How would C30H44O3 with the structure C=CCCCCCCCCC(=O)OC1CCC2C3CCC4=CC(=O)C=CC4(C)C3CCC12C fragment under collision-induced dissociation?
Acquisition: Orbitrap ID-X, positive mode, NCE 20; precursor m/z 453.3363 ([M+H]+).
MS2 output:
above 30% of base peak: 135.1168 / 149.1324 / 121.0647 | 5-30%: 269.1906 / 67.0540 / 81.0697 / 173.0963 / 147.0804
